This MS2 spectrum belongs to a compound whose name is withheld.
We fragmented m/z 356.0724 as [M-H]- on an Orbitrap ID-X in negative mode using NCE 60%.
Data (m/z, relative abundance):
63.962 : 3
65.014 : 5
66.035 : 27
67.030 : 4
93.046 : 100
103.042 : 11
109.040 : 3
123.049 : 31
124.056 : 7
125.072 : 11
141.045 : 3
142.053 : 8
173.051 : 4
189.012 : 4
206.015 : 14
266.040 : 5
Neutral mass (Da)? 357.0795
Deduce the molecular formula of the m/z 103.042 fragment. C7H5N-
Q: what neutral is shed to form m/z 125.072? C8H6FNO4S
Molecular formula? C14H16FN3O5S
Degrees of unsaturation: 8
Top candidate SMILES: COCCn1cc(S(=O)(=O)Nc2c(F)ccc(C)c2C(=O)O)cn1
Known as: 3-fluoro-2-[1-(2-methoxyethyl)-1H-pyrazole-4-sulfonamido]-6-methylbenzoic acid
